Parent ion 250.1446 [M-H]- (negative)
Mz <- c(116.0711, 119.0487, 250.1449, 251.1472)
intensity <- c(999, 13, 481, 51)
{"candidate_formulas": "C14H21NO3 (-1.1 ppm), C9H22ClN5O (+2.3 ppm), C7H21N7OS (-3.8 ppm); 9 CHNOPSFCl formulas within 10 ppm", "formula": "C14H21NO3", "fragments": "116.0711 C5H10NO2-", "smiles": "CCCN(CCc1ccc(OC)cc1)CC(=O)O", "name": "2-{[2-(4-methoxyphenyl)ethyl](propyl)amino}acetic acid", "instrument": "Bruker timsTOF Pro 2", "collision_energy": "20/40/60 eV combined", "ccs": "169.3"}
